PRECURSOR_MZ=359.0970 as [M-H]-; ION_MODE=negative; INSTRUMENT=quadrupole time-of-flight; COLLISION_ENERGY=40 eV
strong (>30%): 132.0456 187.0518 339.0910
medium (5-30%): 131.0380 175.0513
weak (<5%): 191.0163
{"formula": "C19H18ClFN2O2", "groups": "amide; benzene ring; aryl fluoride; aryl chloride", "smiles": "CC(=O)Nc1cc(C(=O)NCC2(c3cccc(Cl)c3)CC2)ccc1F", "name": "N-{[1-(3-chlorophenyl)cyclopropyl]methyl}-3-acetamido-4-fluorobenzamide"}
